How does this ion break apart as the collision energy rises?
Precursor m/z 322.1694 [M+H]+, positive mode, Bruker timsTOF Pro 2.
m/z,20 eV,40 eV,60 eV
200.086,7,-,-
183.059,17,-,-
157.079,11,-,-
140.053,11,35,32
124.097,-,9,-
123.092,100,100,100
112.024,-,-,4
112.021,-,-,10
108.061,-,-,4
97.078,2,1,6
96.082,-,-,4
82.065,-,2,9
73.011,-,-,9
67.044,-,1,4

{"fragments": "183.059 C8H11N2OS+; 157.079 C7H13N2S+; 140.053 C7H10NS+; 123.092 C7H11N2+; 112.021 C5H6NS+", "formula": "C15H23N5OS", "smiles": "CCC(NC(=O)NC(C)c1cn(C)nc1C)c1nc(C)cs1"}
